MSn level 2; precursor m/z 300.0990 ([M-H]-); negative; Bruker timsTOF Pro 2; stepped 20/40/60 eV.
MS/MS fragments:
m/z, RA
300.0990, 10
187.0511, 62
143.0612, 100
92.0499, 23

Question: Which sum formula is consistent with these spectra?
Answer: C15H15N3O4
Question: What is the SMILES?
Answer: O=C(O)C1COCCN1C(=O)c1ccn(-c2ccccc2)n1
Question: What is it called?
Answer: 4-(1-phenyl-1H-pyrazole-3-carbonyl)morpholine-3-carboxylic acid
